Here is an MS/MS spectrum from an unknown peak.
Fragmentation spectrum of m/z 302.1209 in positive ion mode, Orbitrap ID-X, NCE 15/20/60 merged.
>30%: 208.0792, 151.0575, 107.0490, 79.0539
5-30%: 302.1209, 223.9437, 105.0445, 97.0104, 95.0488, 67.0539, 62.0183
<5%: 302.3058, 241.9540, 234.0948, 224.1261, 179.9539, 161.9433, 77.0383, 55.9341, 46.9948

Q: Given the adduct [M+H-H2O]+, what is the neutral mass? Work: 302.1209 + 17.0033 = 319.1242 Da.
Formula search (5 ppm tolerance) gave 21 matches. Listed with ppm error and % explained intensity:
C17H21NO3S -0.1 ppm, 89%
C11H22N5O2PS +3.2 ppm, 92%
C10H18FN7O2S +4.8 ppm, 91%
Tied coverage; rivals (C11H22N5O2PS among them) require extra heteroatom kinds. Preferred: C17H21NO3S, -0.1 ppm, RDBE 8.
Sub-formulas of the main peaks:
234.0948 C13H16NOS+, loss of C4H4O
208.0792 C11H14NOS+, loss of C6H6O
151.0575 C9H11S+, loss of C8H9NO2
107.0490 C7H7O+, loss of C10H13NOS
97.0104 C5H5S+, loss of C12H15NO2
95.0488 C6H7O+, loss of C11H13NOS
79.0539 C6H7+, loss of C11H13NO2S
77.0383 C6H5+, loss of C11H15NO2S
67.0539 C5H7+, loss of C12H13NO2S
Matched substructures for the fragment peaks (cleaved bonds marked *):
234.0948 *C(*)CCNC(=O)C1(c2cccs2)CCCC1
208.0792 *CNC(=O)C1(c2cccs2)CCCC1
151.0575 *C1(c2cccs2)CCCC1
107.0490 *CCC(*)c1ccco1
Confirmed: O=C(NCCC(O)c1ccco1)C1(c2cccs2)CCCC1 (C17H21NO3S).
Stereochemistry: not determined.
